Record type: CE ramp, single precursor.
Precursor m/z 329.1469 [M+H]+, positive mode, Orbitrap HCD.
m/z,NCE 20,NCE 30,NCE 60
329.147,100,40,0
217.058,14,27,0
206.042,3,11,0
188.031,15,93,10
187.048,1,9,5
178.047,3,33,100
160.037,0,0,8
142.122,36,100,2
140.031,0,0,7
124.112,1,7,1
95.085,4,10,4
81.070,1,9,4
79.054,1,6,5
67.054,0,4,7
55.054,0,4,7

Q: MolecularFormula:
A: C16H19F3N2O2
Q: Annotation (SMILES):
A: O=C(Cc1cc(C(F)(F)F)ccn1)N1CC(C2CCOCC2)C1
